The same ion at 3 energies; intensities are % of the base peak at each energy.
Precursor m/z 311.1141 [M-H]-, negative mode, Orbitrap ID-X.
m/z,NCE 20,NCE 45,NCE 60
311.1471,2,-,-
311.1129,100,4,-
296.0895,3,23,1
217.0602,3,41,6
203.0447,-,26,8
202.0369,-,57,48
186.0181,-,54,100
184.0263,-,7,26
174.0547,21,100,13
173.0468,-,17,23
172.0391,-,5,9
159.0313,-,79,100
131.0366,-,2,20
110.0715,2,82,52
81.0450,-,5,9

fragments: 296.0895 C15H12N4O3-, 217.0602 C11H9N2O3-, 203.0447 C10H7N2O3-, 202.0369 C10H6N2O3-, 184.0263 C10H4N2O2-, 110.0715 C5H8N3-
formula: C16H16N4O3
smiles: COc1ccc2c(=O)c(C(=O)NCCc3cnc[nH]3)c[nH]c2c1
